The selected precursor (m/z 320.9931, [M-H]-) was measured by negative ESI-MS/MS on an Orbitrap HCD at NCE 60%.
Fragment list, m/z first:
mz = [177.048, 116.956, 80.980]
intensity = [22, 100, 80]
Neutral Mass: 322.0001
Formula: C14H11ClN2OS2
Fragments: 80.980 C4HS-
Smiles: CCc1cccc2sc(NC(=O)c3ccc(Cl)s3)nc12
